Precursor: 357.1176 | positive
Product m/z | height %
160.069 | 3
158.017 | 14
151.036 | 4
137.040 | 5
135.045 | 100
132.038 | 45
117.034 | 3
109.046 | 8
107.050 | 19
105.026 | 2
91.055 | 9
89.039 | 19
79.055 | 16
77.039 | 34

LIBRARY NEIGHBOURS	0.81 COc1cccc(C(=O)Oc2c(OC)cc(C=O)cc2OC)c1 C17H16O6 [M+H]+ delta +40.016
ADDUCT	[M+H]+
CANDIDATE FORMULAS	C14H22F2O6S (-0.5 ppm), C15H15F3N4O3 (+2.0 ppm), C13H20F3N2O4P (-2.7 ppm), C18H20N4S2 (-7.3 ppm), C11H22Cl2N6O3 (-7.6 ppm); 102 CHNOPSFCl formulas within 10 ppm
FORMULA	C15H15F3N4O3
FRAGMENTS	89.039 C7H5+, 79.055 C6H7+, 77.039 C6H5+
DIAGNOSTIC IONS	77.039 = phenyl
GROUPS	carboxylic acid, urea, benzene ring, pyrazole, trifluoromethyl
SMILES	CCn1ncc(NC(=O)NCc2cccc(C(=O)O)c2)c1C(F)(F)F
NAME	3-[({[1-ethyl-5-(trifluoromethyl)-1H-pyrazol-4-yl]carbamoyl}amino)methyl]benzoic acid
INSTRUMENT	Bruker timsTOF Pro 2
COLLISION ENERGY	60 eV
CCS	178.3
